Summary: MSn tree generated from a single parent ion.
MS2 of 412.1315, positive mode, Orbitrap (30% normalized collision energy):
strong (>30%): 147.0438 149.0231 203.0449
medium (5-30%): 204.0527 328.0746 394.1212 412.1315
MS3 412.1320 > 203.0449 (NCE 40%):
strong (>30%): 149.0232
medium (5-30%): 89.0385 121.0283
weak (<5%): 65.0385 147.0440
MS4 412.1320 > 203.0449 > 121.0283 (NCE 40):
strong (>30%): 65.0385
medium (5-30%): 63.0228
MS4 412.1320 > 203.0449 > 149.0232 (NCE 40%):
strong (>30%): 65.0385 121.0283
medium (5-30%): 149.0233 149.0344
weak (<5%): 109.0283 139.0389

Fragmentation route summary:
C21H22N3O4S+ -(C11H15NOS)-> C10H7N2O3+ -(C3H2N2O)-> C7H5O2+
C21H22N3O4S+ -(C11H15NOS)-> C10H7N2O3+ -(C2H2N2)-> C8H5O3+
1. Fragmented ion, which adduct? [M+H]+
2. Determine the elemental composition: C21H21N3O4S
3. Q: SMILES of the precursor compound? CCCCC(=O)Nc1ccc(SCc2nnc(-c3ccc4c(c3)OCO4)o2)cc1
4. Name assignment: N-[4-({[5-(2H-1,3-BENZODIOXOL-5-YL)-1,3,4-OXADIAZOL-2-YL]METHYL}SULFANYL)PHENYL]PENTANAMIDE
